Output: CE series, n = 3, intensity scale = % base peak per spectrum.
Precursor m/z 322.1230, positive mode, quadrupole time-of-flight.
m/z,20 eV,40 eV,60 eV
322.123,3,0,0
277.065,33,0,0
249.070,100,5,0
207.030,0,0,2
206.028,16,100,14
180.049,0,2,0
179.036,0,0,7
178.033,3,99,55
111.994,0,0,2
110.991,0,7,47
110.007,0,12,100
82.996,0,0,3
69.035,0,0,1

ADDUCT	[M+H]+
FRAGMENTS	277.065 C13H13N2O3S+, 249.070 C12H13N2O2S+, 206.028 C10H8NO2S+, 178.033 C9H8NOS+
FORMULA	C15H19N3O3S
SMILES	c1cc(-c2nc(CC(=O)NC(C)C(=O)N(C)C)c(C)o2)cs1
